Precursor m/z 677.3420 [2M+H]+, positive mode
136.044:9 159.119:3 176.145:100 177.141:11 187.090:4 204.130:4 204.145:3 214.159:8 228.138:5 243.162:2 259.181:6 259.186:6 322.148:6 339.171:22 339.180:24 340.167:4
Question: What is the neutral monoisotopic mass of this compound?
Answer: 338.1664
Question: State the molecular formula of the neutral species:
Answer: C17H26N2O3S
Question: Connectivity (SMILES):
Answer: CC1(C)CN(C(=O)C(N)CCS(C)(=O)=O)CC1c1ccccc1
Question: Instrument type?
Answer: Bruker timsTOF Pro 2
Question: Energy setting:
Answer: 60 eV
Question: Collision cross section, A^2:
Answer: 253.4
